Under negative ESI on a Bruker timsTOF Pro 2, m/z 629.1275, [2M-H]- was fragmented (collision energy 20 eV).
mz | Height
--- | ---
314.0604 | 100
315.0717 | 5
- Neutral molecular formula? C15H13N3O3S
- Annotate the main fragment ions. 314.0604 C15H12N3O3S-
